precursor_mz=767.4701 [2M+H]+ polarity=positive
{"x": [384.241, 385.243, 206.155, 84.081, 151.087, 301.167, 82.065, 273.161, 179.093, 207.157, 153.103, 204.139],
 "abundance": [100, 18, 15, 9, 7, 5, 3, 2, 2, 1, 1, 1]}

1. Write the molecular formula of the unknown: C21H29N5O2
2. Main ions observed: 384.241 C21H30N5O2+, 301.167 C16H21N4O2+, 206.155 C13H20NO+, 84.081 C5H10N+
3. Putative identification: 4-(3,4-dimethylphenoxy)-1-[1-(piperidin-4-yl)-1H-1,2,3-triazole-4-carbonyl]piperidine
4. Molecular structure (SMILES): c1(C)cc(OC2CCN(C(=O)c3cn(C4CCNCC4)nn3)CC2)ccc1C
5. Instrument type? Bruker timsTOF Pro 2
6. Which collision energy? stepped 20/40/60 eV
7. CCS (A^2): 297.2
